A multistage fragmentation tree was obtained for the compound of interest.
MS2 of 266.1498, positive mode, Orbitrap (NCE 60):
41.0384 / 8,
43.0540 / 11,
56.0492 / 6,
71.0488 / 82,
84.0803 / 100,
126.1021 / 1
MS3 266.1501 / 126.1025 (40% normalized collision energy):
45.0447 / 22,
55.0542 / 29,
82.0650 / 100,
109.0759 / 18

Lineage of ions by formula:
C13H20N3O3+, minus C7H8O3 gives C6H12N3+
Question: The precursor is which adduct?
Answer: [M+H]+
Question: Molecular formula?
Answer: C13H19N3O3
Question: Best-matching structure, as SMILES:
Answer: C1CCC(C(=O)N2CCCCC2c2noc(C)n2)O1
